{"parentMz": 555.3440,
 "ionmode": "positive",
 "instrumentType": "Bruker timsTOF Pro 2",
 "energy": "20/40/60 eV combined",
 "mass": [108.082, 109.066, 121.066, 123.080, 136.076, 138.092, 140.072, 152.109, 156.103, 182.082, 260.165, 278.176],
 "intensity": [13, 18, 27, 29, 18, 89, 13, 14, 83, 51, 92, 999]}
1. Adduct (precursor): [2M+H]+
2. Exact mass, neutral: 277.1678
3. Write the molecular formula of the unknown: C16H23NO3
4. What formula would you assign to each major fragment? 278.176 C16H24NO3+, 260.165 C16H22NO2+, 182.082 C9H12NO3+, 156.103 C8H14NO2+, 138.092 C8H12NO+
5. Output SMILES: N1(C(=O)CC2=CCCCC2)CCC2(CC1)CC2C(=O)O
